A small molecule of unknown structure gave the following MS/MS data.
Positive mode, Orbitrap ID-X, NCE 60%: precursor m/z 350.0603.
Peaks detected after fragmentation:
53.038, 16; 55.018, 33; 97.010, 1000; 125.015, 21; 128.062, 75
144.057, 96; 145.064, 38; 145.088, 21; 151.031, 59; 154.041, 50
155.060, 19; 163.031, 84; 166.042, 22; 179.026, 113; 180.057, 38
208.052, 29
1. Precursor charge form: [M+H]+
2. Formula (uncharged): C17H16ClNO3S
3. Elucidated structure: O=C(O)C1CN(C(=O)Cc2ccsc2)CC1c1ccc(Cl)cc1
4. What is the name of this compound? (3S,4R)-4-(4-chlorophenyl)-1-[2-(thiophen-3-yl)acetyl]pyrrolidine-3-carboxylic acid
